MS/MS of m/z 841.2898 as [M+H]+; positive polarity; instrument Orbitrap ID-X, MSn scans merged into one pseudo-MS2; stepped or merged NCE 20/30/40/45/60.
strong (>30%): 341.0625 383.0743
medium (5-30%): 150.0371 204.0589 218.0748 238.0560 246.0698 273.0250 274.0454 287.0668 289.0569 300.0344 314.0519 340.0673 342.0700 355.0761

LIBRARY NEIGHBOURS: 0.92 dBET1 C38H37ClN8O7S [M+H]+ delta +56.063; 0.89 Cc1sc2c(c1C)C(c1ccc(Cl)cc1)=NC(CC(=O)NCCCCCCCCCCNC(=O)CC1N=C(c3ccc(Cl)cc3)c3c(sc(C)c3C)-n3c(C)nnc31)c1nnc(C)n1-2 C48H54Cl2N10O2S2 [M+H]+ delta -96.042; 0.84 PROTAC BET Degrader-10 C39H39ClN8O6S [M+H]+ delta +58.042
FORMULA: C42H45ClN8O7S
GROUPS: amide, imide, benzene ring, thiophene, aryl chloride, long alkyl chain
SMILES: Cc1sc2c(c1C)C(c1ccc(Cl)cc1)=NC(CC(=O)NCCCCCCCCNC(=O)COc1cccc3c1C(=O)N(C1CCC(=O)NC1=O)C3=O)c1nnc(C)n1-2
NAME: dBET6
